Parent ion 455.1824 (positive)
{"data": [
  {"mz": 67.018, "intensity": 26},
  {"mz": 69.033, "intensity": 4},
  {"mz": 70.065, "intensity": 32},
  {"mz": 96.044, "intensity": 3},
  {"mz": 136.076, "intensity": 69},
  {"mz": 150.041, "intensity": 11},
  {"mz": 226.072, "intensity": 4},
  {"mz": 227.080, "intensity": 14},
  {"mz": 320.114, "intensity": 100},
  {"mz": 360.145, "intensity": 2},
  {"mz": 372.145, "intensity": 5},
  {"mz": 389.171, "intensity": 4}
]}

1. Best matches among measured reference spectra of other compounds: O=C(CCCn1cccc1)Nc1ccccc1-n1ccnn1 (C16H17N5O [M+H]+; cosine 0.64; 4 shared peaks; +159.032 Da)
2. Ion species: [M+H]+
3. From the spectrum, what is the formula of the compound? C25H22N6O3
4. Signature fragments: 70.065 = pyrrolinium (proline/pyrrolidine immonium)
5. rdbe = 18
6. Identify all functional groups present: amide, benzene ring, pyrrolidine, imidazole, pyrimidine, alkyne
7. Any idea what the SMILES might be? c1ccccc1Oc1ccc(-n2c(=O)n(C3CCN(C(=O)C#CC)C3)c3ncnc(N)c32)cc1
8. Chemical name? Tirabrutinib
9. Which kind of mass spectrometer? Orbitrap ID-X
10. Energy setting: NCE 45
